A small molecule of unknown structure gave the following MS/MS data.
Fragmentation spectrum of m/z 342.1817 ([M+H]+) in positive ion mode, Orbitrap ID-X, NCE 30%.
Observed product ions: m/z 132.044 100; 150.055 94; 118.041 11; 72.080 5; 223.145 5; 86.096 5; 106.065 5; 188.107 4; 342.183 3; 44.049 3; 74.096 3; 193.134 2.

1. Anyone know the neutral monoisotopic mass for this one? 341.1739
2. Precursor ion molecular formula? C19H24N3O3+
3. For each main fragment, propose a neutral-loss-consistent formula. 150.055 C8H8NO2+; 132.044 C8H6NO+; 118.041 C8H6O+
4. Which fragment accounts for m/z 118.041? C8H6O+
5. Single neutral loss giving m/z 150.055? C11H16N2O
6. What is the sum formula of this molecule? C19H23N3O3
7. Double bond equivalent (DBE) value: 10
8. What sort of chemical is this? Benzenoids > Benzene and substituted derivatives > N-phenylureas
9. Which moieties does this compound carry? amide, urea, benzene ring
10. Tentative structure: CCCCN(Cc1ccc(C(=O)NO)cc1)C(=O)Nc1ccccc1
11. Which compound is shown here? Nexturastat A
